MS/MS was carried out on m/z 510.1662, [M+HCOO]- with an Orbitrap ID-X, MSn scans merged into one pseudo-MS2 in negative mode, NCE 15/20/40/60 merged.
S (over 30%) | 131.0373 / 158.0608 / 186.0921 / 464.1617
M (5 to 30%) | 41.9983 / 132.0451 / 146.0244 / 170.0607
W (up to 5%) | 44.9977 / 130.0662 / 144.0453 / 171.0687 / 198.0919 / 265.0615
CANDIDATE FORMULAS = C17H31ClF3N3O4S (+0.9 ppm), C28H23N3O4 (-1.8 ppm), C22H28ClF4NO3 (-3.0 ppm); 121 CHNOPSFCl formulas within 5 ppm
FORMULA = C28H23N3O4
FRAGMENTS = 464.1617 C28H22N3O4-; 186.0921 C12H12NO-; 158.0608 C10H8NO-; 132.0451 C8H6NO-; 131.0373 C8H5NO-
NEUTRAL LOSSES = CH2O2 (formic acid from the adduct) to 464.1617
SMILES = O=C1Nc2ccccc2C1C1CCN(C(=O)c2cccc(N3C(=O)c4ccccc4C3=O)c2)CC1
